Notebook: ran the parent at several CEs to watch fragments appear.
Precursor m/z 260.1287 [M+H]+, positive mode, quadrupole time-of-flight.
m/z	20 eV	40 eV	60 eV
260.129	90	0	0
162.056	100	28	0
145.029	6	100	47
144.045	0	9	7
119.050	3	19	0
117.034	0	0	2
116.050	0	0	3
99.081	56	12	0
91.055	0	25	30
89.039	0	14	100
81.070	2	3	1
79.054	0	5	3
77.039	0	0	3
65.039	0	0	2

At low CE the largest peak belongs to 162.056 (C9H8NO2+); by high CE, 89.039 (C7H5+) is largest.
1. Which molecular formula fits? C15H17NO3
2. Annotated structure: CC1(NC(=O)c2cc3ccccc3o2)CCCOC1
3. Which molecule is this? N-(3-methyloxan-3-yl)-1-benzofuran-2-carboxamide
